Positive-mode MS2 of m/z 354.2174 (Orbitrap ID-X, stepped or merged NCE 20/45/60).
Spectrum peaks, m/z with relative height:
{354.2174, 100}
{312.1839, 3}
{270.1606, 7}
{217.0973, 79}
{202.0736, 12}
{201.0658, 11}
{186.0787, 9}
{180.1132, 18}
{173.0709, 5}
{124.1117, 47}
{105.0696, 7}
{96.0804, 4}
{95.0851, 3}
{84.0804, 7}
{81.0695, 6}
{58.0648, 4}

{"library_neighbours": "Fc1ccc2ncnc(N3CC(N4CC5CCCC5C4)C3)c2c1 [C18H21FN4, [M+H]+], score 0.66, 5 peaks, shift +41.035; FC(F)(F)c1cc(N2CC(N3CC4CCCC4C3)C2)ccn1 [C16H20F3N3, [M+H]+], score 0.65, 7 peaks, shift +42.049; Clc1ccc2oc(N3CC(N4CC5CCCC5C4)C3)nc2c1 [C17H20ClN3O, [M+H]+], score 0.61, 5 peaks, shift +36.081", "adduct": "[M+H]+", "formula": "C21H27N3O2", "smiles": "COc1cc2nccc(N3CC(N4CC5CCCC5C4)C3)c2cc1OC"}
